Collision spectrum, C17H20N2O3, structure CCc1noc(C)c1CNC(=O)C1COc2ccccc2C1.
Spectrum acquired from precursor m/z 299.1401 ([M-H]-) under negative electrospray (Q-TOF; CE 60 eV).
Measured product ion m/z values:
strong (>30%): 133.066 [C9H9O-]
medium (5-30%): 106.042 [C7H6O-] 117.035 [C8H5O-] 131.050 [C9H7O-]
weak (<5%): 105.070 [C8H9-] 107.051 [C7H7O-] 115.055 [C9H7-] 119.051 [C8H7O-]
